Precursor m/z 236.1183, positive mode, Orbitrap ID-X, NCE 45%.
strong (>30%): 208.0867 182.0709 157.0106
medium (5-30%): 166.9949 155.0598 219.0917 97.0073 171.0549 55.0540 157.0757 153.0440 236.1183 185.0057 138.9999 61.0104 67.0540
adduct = [M+H-H2O]+
neutral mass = 253.1215
formula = C15H15N3O
fragments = 219.0917 C15H11N2+; 208.0867 C13H10N3+; 182.0709 C11H8N3+; 155.0598 C10H7N2+; 55.0540 C4H7+
smiles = c1ccc2cc(C#N)c(N3CCC(O)CC3)nc2c1
